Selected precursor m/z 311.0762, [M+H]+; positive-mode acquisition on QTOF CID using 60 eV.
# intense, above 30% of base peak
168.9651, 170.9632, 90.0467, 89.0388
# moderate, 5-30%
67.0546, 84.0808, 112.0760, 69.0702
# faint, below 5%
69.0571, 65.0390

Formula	C14H19BrN2O
Groups	amide, primary amine, benzene ring, aryl bromide
Name	3-amino-N-[(2-bromophenyl)methyl]-N-methylcyclopentane-1-carboxamide
Smiles	CN(Cc1ccccc1Br)C(=O)C1CCC(N)C1
